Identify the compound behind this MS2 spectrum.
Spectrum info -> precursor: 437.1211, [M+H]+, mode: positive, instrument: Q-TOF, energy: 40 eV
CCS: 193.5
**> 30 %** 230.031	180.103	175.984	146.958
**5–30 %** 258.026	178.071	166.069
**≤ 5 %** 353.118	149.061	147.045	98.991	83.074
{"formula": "C20H24N2O5S2", "rdbe": "10", "smiles": "CN(CC1COc2ccccc2O1)C(=O)C1CCCN(S(=O)(=O)c2cccs2)C1", "name": "N-[(2,3-dihydro-1,4-benzodioxin-2-yl)methyl]-N-methyl-1-(thiophene-2-sulfonyl)piperidine-3-carboxamide"}
